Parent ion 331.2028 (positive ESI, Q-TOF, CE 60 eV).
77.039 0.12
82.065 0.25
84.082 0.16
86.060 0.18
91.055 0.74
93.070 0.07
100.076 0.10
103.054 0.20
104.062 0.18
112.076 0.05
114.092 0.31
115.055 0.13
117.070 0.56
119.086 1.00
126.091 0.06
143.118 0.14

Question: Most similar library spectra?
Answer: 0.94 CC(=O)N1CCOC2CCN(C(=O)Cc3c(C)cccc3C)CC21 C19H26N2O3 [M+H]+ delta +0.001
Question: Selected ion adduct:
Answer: [M+H]+
Question: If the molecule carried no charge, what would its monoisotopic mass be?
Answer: 330.1943
Question: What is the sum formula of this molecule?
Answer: C19H26N2O3
Question: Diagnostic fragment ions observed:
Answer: 91.055 = benzyl/tropylium; 84.082 = tetrahydropyridinium (piperidine type); 77.039 = phenyl
Question: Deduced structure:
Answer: CCc1ccccc1CC(=O)N1CCC2OCCN(C(C)=O)C2C1
